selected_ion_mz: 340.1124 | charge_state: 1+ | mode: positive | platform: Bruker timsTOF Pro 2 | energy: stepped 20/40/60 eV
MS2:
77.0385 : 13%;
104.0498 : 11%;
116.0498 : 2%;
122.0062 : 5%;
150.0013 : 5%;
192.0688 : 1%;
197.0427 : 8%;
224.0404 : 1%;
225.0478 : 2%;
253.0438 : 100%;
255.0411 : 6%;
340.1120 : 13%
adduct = [M+H]+
neutral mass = 339.1041
precursor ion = C18H18N3O2S+
fragments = 253.0438 C14H9N2OS+, 77.0385 C6H5+
neutral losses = C4H9NO (morpholine) to 253.0438
diagnostic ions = 77.0385 = phenyl
formula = C18H17N3O2S
rdbe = 12
groups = amide; benzene ring; morpholine; thiophene; pyrazole
smiles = O=C(c1cn(-c2ccccc2)nc1-c1cccs1)N1CCOCC1
